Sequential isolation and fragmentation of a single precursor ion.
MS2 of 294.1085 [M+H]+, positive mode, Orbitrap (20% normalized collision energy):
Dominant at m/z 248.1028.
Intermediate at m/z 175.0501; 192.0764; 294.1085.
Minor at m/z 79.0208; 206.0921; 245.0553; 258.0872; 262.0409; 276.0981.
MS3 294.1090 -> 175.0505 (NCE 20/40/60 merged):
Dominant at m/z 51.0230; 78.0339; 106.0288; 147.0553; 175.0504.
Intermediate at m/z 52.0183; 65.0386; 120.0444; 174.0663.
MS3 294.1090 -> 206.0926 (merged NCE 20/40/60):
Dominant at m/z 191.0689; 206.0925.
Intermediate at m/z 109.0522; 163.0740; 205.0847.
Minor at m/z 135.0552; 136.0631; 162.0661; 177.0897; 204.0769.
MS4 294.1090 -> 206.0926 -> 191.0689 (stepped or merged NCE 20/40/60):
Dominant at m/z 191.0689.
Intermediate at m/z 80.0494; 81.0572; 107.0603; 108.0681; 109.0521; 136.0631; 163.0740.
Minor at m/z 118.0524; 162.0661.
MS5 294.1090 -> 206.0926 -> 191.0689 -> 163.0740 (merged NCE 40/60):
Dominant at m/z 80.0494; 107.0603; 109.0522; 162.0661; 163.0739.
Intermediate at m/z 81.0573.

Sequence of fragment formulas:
C13H16N3O5+ -(C4H9NO3)-> C9H7N2O2+
C13H16N3O5+ -(C3H4O3)-> C10H12N3O2+ -(CH3)-> C9H9N3O2+ -(CO)-> C8H9N3O+
1. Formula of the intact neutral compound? C13H15N3O5
2. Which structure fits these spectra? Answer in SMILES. Cc1cc(C(=O)NCC(C)(O)C(=O)O)c2c(C)noc2n1
